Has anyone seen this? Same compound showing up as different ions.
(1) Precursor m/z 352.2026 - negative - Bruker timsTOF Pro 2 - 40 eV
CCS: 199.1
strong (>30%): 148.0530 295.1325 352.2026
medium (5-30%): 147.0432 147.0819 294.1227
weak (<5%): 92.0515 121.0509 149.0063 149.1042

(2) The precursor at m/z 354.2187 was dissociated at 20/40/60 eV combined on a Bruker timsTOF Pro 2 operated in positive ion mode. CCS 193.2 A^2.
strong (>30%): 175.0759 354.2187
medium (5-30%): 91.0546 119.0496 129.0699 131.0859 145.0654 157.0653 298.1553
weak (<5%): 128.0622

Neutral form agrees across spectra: 353.2099 from 352.2026 as [M-H]-; 353.2114 from 354.2187 as [M+H]+.
FORMULA: C21H27N3O2
FRAGMENTS: from the [M-H]- precursor, 295.1325 C17H17N3O2-; 294.1227 C17H16N3O2-; 148.0530 C7H6N3O-; 147.0819 C10H11O-; 147.0432 C9H7O2-
NAME: N-[5-cyclopropyl-1-(2-methylpropyl)-1H-pyrazol-4-yl]-3-(oxolan-3-yl)benzamide
SMILES: CC(C)Cn1ncc(NC(=O)c2cccc(C3CCOC3)c2)c1C1CC1
